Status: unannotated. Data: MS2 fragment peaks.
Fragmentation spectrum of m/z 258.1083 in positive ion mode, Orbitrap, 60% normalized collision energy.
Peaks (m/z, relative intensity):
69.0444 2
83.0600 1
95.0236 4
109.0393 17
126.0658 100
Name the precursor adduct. [M+H]+
What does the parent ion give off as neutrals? C5H8O4 (an anhydropentose) to 126.0658
Formula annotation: C10H15N3O5
Into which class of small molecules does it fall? Nucleosides, nucleotides, and analogues / Pyrimidine nucleosides
Translate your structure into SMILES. Cn1c(=N)ccn(C2OC(CO)C(O)C2O)c1=O
Identified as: 3-Methylcytidine
Anyone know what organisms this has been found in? Geodia barretti
